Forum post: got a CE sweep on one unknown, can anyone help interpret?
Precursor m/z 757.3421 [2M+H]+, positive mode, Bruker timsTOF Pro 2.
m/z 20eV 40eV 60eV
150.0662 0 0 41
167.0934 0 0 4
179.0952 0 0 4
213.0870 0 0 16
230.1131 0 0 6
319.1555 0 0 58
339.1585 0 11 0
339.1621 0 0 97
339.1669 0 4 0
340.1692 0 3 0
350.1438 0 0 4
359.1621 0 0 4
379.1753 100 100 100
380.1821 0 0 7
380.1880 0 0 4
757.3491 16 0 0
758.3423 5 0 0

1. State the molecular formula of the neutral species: C19H21F3N4O
2. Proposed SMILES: CC1(c2ccc(C(F)(F)F)cc2)CCCN1C(=O)c1[nH]nc2c1CNCC2
